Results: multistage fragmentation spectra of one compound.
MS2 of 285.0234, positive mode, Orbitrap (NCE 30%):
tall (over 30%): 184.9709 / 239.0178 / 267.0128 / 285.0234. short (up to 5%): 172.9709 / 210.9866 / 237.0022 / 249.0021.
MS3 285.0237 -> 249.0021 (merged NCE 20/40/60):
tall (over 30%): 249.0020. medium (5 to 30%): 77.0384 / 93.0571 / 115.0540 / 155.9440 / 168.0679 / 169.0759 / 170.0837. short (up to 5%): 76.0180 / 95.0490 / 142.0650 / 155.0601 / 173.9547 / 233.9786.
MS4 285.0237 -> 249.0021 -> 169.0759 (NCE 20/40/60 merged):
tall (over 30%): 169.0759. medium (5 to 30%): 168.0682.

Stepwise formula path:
C11H14BrN2O2+ -(H4O2)-> C11H10BrN2+ -(BrH)-> C11H9N2+
- Precursor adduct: [M+H]+
- From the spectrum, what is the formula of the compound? C11H13BrN2O2
- Give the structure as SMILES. O=C(O)C1CCN(c2cccc(Br)n2)CC1
